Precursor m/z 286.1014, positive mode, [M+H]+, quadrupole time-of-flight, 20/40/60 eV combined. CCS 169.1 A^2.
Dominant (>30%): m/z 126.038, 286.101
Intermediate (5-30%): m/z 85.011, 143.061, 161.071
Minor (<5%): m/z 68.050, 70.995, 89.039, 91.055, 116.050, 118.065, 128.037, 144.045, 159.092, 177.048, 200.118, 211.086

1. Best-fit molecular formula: C15H15N3OS
2. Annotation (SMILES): Cc1ccc2ncn(Cc3sc(C)nc3C)c(=O)c2c1
